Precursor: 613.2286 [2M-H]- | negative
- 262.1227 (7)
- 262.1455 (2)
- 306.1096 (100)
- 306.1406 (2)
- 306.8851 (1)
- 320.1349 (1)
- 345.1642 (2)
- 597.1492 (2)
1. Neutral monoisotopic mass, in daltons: 307.1168
2. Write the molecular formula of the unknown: C14H17N3O5
3. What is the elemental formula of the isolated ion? C28H33N6O10-
4. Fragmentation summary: 306.1096 C14H16N3O5-
5. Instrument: Bruker timsTOF Pro 2
6. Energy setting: 20 eV
7. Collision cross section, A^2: 236.3
